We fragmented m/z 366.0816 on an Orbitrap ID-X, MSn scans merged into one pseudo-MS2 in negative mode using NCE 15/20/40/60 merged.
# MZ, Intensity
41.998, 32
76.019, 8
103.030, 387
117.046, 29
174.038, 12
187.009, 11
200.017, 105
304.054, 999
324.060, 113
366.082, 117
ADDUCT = [M-H]-
NEUTRAL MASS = 367.0903
CANDIDATE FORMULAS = C15H12F3N5O3 (-0.9 ppm), C11H24Cl2FN3O3S (-2.9 ppm), C18H14FN5OS (-3.9 ppm); 61 CHNOPSFCl formulas within 5 ppm
FORMULA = C18H14FN5OS
DIAGNOSTIC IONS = 41.998 = cyanate
NAME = Atabecestat
SMILES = S1C=CC(C)(c2cc(NC(=O)c3ccc(C#N)cn3)ccc2F)N=C1N
